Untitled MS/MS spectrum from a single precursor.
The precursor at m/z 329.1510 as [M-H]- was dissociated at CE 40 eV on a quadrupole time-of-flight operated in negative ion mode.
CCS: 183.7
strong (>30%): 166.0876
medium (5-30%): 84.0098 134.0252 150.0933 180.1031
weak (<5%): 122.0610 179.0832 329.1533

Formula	C18H22N2O4
Groups	amide; imide; methoxy; benzene ring
Smiles	COc1cccc(NC(=O)CN2C(=O)CC3(CCCCC3)C2=O)c1
